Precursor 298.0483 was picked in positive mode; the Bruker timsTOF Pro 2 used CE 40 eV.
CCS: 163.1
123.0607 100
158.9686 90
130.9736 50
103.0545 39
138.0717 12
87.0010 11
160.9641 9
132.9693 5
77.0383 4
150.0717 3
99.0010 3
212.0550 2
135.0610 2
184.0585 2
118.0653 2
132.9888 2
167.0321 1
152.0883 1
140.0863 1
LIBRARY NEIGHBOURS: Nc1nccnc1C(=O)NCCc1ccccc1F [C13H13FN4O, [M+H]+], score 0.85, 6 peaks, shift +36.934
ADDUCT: [M+H]+
FORMULA: C12H12FN3OS2
DIAGNOSTIC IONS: 77.0383 = phenyl
SMILES: N(CCc1ccccc1F)C(=O)CSc1nncs1
NAME: N-[2-(2-fluorophenyl)ethyl]-2-(1,3,4-thiadiazol-2-ylsulfanyl)acetamide
